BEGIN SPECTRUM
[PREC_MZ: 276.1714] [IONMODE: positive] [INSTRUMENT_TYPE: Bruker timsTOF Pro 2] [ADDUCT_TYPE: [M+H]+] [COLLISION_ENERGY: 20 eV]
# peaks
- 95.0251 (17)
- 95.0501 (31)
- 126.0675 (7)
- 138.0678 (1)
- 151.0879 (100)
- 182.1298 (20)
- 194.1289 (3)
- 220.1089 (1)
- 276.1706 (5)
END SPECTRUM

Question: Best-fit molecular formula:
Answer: C15H21N3O2
Question: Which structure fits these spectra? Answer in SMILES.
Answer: Cc1occc1CN(C)C(=O)c1cnn(C(C)(C)C)c1
